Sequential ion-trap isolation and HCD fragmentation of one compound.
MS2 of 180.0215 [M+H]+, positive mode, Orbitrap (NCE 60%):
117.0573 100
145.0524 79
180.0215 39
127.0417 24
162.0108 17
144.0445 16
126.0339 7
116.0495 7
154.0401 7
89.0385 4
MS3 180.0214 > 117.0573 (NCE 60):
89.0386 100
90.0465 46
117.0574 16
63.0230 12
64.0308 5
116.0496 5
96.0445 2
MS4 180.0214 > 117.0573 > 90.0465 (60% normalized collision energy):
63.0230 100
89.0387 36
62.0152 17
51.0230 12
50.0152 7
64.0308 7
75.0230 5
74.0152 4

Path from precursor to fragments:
C9H7ClNO+ -(CClO)-> C8H7N+ -(CHN)-> C7H6+
1. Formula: C9H6ClNO
2. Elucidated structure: Oc1ccc(Cl)c2cccnc12
3. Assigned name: 5-CHLORO-8-HYDROXYQUINOLINE
